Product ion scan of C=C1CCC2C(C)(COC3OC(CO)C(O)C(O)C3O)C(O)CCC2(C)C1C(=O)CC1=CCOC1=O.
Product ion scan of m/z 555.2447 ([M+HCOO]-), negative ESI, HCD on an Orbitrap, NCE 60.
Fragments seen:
strong (>30%): 59.013 [C2H3O2-] 71.013 [C3H3O2-] 85.029 [C4H5O2-] 101.024 [C4H5O3-]
medium (5-30%): 44.998 [CHO2-] 55.019 [C3H3O-] 57.034 [C3H5O-] 73.029 [C3H5O2-] 83.014 [C4H3O2-] 89.024 [C3H5O3-] 95.014 [C5H3O2-] 113.024 [C5H5O3-] 255.174 [C18H23O-] 303.195 [C19H27O3-]
weak (<5%): 288.171 [C18H24O3-] 319.190 [C19H27O4-]
